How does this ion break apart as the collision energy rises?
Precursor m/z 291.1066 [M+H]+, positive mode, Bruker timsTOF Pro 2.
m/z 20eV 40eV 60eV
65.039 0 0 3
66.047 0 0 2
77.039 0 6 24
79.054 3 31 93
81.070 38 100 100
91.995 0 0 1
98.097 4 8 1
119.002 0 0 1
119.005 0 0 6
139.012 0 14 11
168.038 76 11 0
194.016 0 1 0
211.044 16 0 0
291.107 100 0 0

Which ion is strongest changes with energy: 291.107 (C11H14F3N4O2+) at the low end, 81.070 (C6H9+) at the high end.
Q: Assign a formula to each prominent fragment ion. 211.044 C5H6F3N4O2+; 168.038 C4H5F3N3O+; 139.012 C3H2F3N2O+; 81.070 C6H9+; 79.054 C6H7+; 77.039 C6H5+
State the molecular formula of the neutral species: C11H13F3N4O2
Structure, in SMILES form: CC1(NC(=O)NCc2nc(C(F)(F)F)no2)CC=CC1
Best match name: 3-(1-methylcyclopent-3-en-1-yl)-1-{[3-(trifluoromethyl)-1,2,4-oxadiazol-5-yl]methyl}urea
